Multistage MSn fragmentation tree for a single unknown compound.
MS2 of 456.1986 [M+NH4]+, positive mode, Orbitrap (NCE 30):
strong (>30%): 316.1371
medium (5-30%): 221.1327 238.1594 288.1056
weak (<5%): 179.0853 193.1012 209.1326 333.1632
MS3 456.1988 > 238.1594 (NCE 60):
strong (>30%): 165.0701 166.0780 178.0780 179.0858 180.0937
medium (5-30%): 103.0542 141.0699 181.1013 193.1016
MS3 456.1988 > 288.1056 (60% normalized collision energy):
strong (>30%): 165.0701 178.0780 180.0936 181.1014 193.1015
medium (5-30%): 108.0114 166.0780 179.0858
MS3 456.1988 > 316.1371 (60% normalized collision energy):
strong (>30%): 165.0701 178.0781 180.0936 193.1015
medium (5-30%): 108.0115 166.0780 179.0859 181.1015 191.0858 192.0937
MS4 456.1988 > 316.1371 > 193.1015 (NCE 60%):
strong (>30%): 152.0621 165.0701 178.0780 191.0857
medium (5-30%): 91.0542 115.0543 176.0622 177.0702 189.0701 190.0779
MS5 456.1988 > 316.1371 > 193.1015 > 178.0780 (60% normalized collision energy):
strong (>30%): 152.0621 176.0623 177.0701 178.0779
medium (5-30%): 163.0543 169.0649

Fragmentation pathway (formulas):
C21H34N3O4S2+ -(C4H14N2O4S2)-> C17H20N+
C21H34N3O4S2+ -(C5H16N2O2S)-> C16H18NO2S+
C21H34N3O4S2+ -(C3H12N2O2S)-> C18H22NO2S+ -(C3H9NO2S)-> C15H13+ -(CH3)-> C14H10+
Molecular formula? C21H30N2O4S2. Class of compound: Benzene and substituted derivatives / Biphenyls and derivatives. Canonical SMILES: CC(CNS(=O)(=O)C(C)C)c1ccc(-c2ccc(CCNS(C)(=O)=O)cc2)cc1. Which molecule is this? Mibampator.
